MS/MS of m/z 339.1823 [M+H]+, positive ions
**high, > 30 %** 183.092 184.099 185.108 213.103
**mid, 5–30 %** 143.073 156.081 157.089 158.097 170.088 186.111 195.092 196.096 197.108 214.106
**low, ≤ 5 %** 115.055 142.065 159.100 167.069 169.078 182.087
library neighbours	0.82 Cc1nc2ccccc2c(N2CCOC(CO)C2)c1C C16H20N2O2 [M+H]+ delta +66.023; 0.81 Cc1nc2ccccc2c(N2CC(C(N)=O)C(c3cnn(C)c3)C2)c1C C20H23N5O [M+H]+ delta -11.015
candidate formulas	C19H22N4O2 (+2.2 ppm), C14H23ClN8 (+4.7 ppm), C11H27ClN8S (-5.2 ppm), C12H27FN6S2 (+8.2 ppm); 38 CHNOPSFCl formulas within 10 ppm
formula	C19H22N4O2
fragments	213.103 C13H13N2O+, 197.108 C13H13N2+, 195.092 C13H11N2+, 185.108 C12H13N2+, 183.092 C12H11N2+, 158.097 C11H12N+, 157.089 C11H11N+, 143.073 C10H9N+
name	2,3-dimethyl-4-[(2R,6R)-2-methyl-6-(5-methyl-1,3,4-oxadiazol-2-yl)morpholin-4-yl]quinoline
smiles	Cc1nnc(C2CN(c3c(C)c(C)nc4ccccc34)CC(C)O2)o1
instrument	Bruker timsTOF Pro 2
collision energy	60 eV
ccs	184.0
